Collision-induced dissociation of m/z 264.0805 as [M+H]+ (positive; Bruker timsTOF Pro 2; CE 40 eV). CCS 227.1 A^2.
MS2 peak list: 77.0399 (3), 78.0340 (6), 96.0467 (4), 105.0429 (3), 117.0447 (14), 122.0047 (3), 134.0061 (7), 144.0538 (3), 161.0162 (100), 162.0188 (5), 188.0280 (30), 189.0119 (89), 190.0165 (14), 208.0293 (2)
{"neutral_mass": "263.0728", "precursor_ion": "C12H14N3O2S+", "formula": "C12H13N3O2S", "groups": "amide; alcohol; pyridine; thiazole", "smiles": "CC(CO)NC(=O)c1csc(-c2ccccn2)n1", "name": "N-[(2S)-1-hydroxypropan-2-yl]-2-(pyridin-2-yl)-1,3-thiazole-4-carboxamide"}
